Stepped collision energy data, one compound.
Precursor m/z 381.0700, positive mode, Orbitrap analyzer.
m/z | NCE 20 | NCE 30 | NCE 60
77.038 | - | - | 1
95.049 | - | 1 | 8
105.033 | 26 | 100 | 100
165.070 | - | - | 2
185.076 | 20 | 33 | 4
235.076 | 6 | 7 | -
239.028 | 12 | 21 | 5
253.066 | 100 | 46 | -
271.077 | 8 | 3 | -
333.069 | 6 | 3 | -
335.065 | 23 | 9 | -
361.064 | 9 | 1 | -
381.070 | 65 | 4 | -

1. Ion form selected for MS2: [M+H]+
2. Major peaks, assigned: 335.065 C19H12FN2OS+, 253.066 C16H10FO2+, 239.028 C13H7N2OS+
3. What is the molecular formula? C20H13FN2O3S
4. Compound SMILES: O=C1C(=O)N(c2nccs2)C(c2ccccc2F)C1=C(O)c1ccccc1
